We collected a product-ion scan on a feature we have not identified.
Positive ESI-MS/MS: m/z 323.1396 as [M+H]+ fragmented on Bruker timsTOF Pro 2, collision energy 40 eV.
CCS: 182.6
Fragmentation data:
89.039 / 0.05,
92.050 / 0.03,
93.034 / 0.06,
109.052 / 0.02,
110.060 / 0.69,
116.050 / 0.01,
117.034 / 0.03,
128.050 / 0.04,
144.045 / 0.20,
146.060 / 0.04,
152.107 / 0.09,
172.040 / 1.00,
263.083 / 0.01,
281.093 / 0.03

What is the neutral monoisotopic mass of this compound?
322.1317
Formula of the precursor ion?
C19H19N2O3+
Give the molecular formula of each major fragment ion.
172.040 C10H6NO2+; 152.107 C9H14NO+; 146.060 C9H8NO+; 144.045 C9H6NO+; 128.050 C9H6N+; 110.060 C6H8NO+; 93.034 C6H5O+; 89.039 C7H5+
m/z 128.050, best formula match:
C9H6N+
Assign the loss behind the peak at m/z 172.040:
C9H13NO
Q: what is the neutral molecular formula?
C19H18N2O3
Anyone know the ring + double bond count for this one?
12
Groups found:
amide, benzene ring, pyridine
Structural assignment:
CCCOc1cccc(NC(=O)c2c[nH]c(=O)c3ccccc23)c1
